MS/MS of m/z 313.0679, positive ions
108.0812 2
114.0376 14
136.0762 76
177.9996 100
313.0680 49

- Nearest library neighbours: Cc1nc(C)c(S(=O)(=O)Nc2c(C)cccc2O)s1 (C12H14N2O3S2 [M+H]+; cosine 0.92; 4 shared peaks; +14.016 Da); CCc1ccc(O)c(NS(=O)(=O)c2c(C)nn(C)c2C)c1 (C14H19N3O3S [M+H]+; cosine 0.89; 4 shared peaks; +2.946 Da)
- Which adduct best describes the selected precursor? [M+H]+
- Neutral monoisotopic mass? 312.0602
- Candidate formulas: C13H16N2O3S2 (+1.2 ppm), C7H13ClF4N4O3 (-1.9 ppm), C18H10F2O3 (+2.6 ppm), C9H12N8OS2 (+9.9 ppm); 76 CHNOPSFCl formulas within 10 ppm
- Elemental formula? C13H16N2O3S2
- Major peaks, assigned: 177.9996 C5H8NO2S2+; 136.0762 C8H10NO+; 114.0376 C5H8NS+
- How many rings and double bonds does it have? 7
- What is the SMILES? CCc1ccc(O)c(NS(=O)(=O)c2sc(C)nc2C)c1
- Instrument: Bruker timsTOF Pro 2
- Which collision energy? 20 eV
- CCS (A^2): 168.7
